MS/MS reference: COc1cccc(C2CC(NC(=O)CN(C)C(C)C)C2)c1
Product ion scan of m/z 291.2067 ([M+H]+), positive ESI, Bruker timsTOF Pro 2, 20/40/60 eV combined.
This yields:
291.2077:999; 86.0974:704; 161.0971:164; 249.1604:126; 146.0731:38; 178.1231:36; 91.0552:35; 121.0653:33; 131.0499:27
CCS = 184.4
